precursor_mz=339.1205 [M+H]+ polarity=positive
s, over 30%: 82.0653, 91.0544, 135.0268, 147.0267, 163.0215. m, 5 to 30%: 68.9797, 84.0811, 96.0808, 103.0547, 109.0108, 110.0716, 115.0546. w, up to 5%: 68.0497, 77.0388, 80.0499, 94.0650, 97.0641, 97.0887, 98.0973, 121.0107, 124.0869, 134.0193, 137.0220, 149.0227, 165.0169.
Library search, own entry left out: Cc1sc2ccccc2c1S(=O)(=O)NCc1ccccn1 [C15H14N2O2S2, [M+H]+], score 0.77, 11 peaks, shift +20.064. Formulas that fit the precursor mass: C18H17F3O3 (+0.7 ppm), C16H22N2O2S2 (+2.8 ppm), C7H21Cl2FN8O2 (-4.8 ppm), C18H23ClO2S (+7.4 ppm); 79 CHNOPSFCl formulas within 10 ppm. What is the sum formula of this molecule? C16H22N2O2S2. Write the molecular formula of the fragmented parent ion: C16H23N2O2S2+. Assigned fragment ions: 147.0267 C9H7S+; 135.0268 C8H7S+; 82.0653 C5H8N+. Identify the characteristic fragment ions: 84.0811 = tetrahydropyridinium (piperidine type); 77.0388 = phenyl. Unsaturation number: 7. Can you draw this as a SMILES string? CNCC1CCCN(S(=O)(=O)c2c(C)sc3ccccc23)C1. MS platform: Bruker timsTOF Pro 2. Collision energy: 60 eV. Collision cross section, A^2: 176.8.
